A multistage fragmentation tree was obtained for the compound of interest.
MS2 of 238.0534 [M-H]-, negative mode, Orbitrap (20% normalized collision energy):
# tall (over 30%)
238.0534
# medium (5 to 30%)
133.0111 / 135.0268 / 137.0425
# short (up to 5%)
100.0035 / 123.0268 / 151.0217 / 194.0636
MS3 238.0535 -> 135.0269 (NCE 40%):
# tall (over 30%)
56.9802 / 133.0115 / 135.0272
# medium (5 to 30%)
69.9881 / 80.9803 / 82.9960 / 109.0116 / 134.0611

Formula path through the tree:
C11H12NO3S- -(C3H5NO3)-> C8H7S-
FORMULA: C11H13NO3S
SMILES: O=C(O)CNC(=O)c1cc2c(s1)CCCC2
